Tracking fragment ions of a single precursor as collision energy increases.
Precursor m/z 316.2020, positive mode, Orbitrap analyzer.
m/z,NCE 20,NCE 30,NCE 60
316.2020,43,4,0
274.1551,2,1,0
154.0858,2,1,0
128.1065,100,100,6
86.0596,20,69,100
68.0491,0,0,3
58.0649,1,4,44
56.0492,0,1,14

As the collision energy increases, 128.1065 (C7H14NO+) gives way to 86.0596 (C4H8NO+) as the dominant ion.
What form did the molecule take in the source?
[M+H]+
What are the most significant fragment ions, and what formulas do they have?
128.1065 C7H14NO+; 86.0596 C4H8NO+; 58.0649 C3H8N+; 56.0492 C3H6N+
Which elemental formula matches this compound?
C18H25N3O2
Proposed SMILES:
CC(C)c1ccc(-c2noc(C3CN(C(C)C)CCO3)n2)cc1
